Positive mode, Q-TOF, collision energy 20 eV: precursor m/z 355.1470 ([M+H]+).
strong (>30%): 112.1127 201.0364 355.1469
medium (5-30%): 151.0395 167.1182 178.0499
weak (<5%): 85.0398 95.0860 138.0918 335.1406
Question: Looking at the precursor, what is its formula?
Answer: C17H21F2N2O4+
Question: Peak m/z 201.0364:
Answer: C9H7F2O3+
Question: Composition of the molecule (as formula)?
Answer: C17H20F2N2O4
Question: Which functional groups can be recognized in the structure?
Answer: urea, benzene ring
Question: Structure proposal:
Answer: O=C(NCc1cc2c(cc1OC(F)F)OCO2)NCC1(C2CC2)CC1
